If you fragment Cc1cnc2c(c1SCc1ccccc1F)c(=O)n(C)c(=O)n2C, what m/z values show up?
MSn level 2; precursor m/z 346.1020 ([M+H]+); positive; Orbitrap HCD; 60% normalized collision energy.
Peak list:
237.057 100
236.049 38
223.059 6
222.033 8
209.038 4
208.054 3
193.085 2
191.069 16
180.059 3
180.035 3
179.027 4
153.048 14
152.040 5
125.029 7
109.045 28
